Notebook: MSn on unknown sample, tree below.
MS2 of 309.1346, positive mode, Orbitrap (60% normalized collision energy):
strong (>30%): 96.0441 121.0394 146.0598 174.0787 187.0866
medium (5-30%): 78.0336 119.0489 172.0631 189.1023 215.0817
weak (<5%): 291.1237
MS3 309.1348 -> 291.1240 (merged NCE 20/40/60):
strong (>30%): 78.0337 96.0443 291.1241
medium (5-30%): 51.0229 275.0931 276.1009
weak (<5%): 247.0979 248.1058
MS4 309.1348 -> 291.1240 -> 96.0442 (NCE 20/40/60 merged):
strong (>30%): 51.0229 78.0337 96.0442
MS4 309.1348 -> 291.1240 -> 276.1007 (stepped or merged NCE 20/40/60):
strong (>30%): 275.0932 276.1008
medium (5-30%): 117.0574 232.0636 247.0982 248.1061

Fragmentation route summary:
C17H17N4O2+ -(H2O)-> C17H15N4O+ -(CH3)-> C16H12N4O+
Q: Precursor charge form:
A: [M+H]+
Q: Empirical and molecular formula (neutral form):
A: C17H16N4O2
Q: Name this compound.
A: EiM08-38451
Q: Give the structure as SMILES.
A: c1(OC)ccc(-c2cc(C(=O)Nc3ccccn3)n(C)n2)cc1
